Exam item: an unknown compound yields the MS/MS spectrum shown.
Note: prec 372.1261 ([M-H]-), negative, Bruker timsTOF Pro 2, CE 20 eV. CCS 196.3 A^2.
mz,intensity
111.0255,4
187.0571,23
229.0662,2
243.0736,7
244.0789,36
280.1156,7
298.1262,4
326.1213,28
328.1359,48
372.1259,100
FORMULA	C20H20FNO5
SMILES	O=C(O)CN(C(=O)c1ccc(Oc2cccc(F)c2)cc1)C1CCOCC1
